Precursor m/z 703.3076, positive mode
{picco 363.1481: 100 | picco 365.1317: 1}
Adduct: [2M+Na]+
Formula: C20H21FN2O2
Precursor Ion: C40H42F2N4NaO4+
Fragments: 363.1481 C20H21FN2NaO2+
Instrument: Bruker timsTOF Pro 2
Collision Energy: 20 eV
Ccs: 256.9
